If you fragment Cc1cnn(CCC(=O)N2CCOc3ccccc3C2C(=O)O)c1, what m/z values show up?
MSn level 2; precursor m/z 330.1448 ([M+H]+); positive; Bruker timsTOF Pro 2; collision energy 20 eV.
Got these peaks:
330.145 29
248.093 14
230.082 13
202.087 39
148.076 17
137.072 100
98.061 2
83.061 10
